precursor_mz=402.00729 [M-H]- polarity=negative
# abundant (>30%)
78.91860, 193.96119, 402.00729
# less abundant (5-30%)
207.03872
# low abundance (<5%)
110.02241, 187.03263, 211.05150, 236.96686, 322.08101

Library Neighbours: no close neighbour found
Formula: C15H13BrF3N3O2
Diagnostic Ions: 78.91860 = bromide
Smiles: O=C(NC1CCN(CC(F)(F)F)C1=O)c1[nH]c2ccccc2c1Br
Instrument: Orbitrap ID-X
Collision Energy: NCE 20/30/60 merged
